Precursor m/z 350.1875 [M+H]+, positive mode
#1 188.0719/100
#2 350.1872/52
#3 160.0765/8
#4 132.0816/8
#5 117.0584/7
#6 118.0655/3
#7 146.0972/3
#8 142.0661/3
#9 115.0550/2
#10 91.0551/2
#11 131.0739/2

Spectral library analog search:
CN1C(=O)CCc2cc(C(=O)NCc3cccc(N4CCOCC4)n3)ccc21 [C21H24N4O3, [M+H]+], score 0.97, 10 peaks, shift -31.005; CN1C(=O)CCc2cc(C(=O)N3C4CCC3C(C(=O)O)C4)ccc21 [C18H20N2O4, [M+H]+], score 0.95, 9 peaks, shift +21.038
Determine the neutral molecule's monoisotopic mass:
349.1790
Identify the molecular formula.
C21H23N3O2
Which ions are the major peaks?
188.0719 C11H10NO2+, 160.0765 C10H10NO+, 132.0816 C9H10N+, 118.0655 C8H8N+, 117.0584 C8H7N+
Assigned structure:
CN1C(=O)CCc2cc(C(=O)NCC3(c4ccccn4)CCC3)ccc21
Which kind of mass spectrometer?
Bruker timsTOF Pro 2
CE:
20/40/60 eV combined
Collision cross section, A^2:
192.1
